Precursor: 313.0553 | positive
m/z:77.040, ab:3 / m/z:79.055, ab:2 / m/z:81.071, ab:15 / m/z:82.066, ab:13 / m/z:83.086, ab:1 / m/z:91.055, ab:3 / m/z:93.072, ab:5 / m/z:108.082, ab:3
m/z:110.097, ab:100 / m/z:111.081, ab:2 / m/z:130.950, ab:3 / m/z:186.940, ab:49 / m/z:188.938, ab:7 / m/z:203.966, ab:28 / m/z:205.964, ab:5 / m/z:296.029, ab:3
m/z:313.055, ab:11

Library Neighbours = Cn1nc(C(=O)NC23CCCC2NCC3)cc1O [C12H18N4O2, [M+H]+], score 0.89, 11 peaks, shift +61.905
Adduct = [M+H]+
Neutral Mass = 312.0473
Formula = C13H17BrN2O2
Smiles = Cc1cc(C(=O)NC23CCCC2NCC3)oc1Br
Instrument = Bruker timsTOF Pro 2
Collision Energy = 40 eV
Ccs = 167.7
